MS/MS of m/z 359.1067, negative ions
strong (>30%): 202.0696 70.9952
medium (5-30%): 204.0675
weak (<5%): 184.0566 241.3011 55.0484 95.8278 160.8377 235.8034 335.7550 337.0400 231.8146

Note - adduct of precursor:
[M-H]-
Identify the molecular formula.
C18H20N2O4S
Precursor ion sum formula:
C18H19N2O4S-
The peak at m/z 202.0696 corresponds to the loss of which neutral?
C6H7NO4
Annotated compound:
4-[2-(4-ethylphenyl)-4-methyl-1,3-thiazole-5-carbonyl]morpholine-2-carboxylic acid
Structure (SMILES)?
CCc1ccc(-c2nc(C)c(C(=O)N3CCOC(C(=O)O)C3)s2)cc1
Instrument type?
Bruker timsTOF Pro 2
Collision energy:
40 eV
CCS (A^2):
200.7
